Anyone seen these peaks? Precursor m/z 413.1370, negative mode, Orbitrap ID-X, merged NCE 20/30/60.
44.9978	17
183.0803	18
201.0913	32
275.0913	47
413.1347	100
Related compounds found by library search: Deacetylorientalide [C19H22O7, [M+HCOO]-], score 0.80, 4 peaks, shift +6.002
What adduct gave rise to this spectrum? [M+Cl]-
Best-fit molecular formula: C20H26O7
Main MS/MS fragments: 201.0913 C13H13O2-, 44.9978 CHO2-
State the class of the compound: Lipids and lipid-like molecules > Prenol lipids > Terpene lactones
NPClassifier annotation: Terpenoids; Sesquiterpenoids
Propose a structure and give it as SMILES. C=C1C(=O)OC2C=C(CO)CCC=C(C=O)C(O)C(OC(=O)C(C)CC)C12
Typical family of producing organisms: Asteraceae
